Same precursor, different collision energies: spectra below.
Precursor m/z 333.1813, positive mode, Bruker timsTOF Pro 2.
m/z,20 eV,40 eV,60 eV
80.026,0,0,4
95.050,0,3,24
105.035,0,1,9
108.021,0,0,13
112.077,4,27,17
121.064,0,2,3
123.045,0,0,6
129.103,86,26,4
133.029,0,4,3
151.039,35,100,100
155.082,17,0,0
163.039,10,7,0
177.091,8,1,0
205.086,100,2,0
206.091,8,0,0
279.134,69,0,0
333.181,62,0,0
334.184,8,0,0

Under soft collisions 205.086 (C12H13O3+) leads; under hard collisions 151.039 (C8H7O3+) leads.
Adduct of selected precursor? [M+H]+. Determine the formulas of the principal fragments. 279.134 C14H19N2O4+, 205.086 C12H13O3+, 163.039 C9H7O3+, 155.082 C7H11N2O2+, 151.039 C8H7O3+, 129.103 C6H13N2O+, 112.077 C6H10NO+, 95.050 C6H7O+. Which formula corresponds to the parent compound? C18H24N2O4. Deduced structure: COc1ccc(C(=O)N2CCC(CC(N)=O)C2)c(OCC2CC2)c1.
